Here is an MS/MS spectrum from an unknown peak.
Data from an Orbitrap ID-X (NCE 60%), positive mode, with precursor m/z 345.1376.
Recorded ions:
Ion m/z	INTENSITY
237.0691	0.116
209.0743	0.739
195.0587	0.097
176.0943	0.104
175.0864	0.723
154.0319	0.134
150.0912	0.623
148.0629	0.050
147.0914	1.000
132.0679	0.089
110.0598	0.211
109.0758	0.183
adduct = [M+H]+
formula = C17H20N4O2S
smiles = Cc1cccnc1NC(=O)CC1CSc2nc(C(C)C)cc(=O)n21
